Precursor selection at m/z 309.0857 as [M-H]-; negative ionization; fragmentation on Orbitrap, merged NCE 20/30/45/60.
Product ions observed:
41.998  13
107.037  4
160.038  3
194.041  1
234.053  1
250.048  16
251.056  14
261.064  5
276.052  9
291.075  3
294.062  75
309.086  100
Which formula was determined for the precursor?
C15H12F3N2O2-
What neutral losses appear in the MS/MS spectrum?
CH3 (a methyl radical) to 294.062
Formula:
C15H13F3N2O2
Groups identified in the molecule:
amide; methoxy; aniline nitrogen; benzene ring; trifluoromethyl
Can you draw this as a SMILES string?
COc1ccc(Nc2cccc(C(F)(F)F)c2)c(C(N)=O)c1
